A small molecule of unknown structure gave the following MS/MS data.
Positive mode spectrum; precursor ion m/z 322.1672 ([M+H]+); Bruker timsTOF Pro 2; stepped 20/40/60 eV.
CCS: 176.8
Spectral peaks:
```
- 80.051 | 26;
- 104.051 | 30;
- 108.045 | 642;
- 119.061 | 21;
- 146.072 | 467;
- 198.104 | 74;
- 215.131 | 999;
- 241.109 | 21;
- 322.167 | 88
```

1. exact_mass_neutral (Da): 321.1590
2. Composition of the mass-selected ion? C18H20N5O+
3. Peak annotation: 215.131 C12H15N4+, 198.104 C12H12N3+, 146.072 C8H8N3+, 108.045 C6H6NO+
4. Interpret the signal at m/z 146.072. C8H8N3+
5. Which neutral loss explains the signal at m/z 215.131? C6H5NO
6. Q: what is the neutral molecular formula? C18H19N5O
7. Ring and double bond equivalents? 12
8. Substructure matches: amide, benzene ring, pyrrolidine
9. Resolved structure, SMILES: C1CC(c2nc(-c3ccccc3)n[nH]2)N(C(=O)c2cc[nH]c2C)C1
